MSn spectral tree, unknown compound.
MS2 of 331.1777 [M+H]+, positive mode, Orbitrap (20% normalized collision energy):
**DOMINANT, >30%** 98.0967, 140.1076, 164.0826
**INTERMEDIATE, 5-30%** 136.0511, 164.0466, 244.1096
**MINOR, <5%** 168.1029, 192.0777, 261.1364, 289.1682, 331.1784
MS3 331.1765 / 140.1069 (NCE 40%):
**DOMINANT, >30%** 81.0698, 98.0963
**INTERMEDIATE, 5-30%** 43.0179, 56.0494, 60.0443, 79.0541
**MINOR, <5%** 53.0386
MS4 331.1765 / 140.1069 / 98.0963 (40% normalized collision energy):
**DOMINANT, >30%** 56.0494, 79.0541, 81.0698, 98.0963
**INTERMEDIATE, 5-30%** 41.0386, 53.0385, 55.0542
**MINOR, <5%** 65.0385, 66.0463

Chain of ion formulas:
C17H23N4O3+, minus C9H9N3O2 gives C8H14NO+, minus C2H2O gives C6H12N+
1. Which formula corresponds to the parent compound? C17H22N4O3
2. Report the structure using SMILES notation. CCOc1ncccc1-c1noc(C(NC(C)=O)C2CCCC2)n1
